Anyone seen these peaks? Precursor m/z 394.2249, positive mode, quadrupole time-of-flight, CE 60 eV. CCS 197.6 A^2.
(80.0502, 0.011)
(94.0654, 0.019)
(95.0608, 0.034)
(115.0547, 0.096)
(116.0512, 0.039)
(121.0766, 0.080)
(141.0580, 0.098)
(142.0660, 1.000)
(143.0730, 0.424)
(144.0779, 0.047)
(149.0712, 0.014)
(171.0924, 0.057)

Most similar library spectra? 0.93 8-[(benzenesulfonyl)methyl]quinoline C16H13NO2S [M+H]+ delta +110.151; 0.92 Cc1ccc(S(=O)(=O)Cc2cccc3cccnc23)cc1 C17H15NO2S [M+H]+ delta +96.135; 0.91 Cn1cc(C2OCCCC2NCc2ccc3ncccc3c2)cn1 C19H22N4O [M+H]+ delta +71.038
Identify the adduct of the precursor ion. [M+H]+
Neutral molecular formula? C22H27N5O2
Parent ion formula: C22H28N5O2+
Major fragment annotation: 171.0924 C11H11N2+; 142.0660 C10H8N+; 141.0580 C10H7N+; 121.0766 C7H9N2+; 116.0512 C8H6N+
Any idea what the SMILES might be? COCCN1C(=O)CC(CNCc2ccc3ncccc3c2)C1c1cnn(C)c1
